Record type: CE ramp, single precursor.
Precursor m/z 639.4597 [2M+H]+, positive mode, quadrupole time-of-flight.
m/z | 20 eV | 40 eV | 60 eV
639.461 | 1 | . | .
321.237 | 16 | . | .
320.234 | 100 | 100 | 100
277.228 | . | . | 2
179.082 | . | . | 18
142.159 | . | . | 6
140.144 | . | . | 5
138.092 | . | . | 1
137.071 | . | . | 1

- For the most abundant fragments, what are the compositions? 320.234 C18H30N3O2+; 179.082 C9H11N2O2+
- Assigned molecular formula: C18H29N3O2
- Elucidated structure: Cc1nc(=O)[nH]c(C)c1CCC(=O)N1CCC(C(C)(C)C)CC1
- Which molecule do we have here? 5-[3-(4-tert-butylpiperidin-1-yl)-3-oxopropyl]-4,6-dimethyl-1,2-dihydropyrimidin-2-one
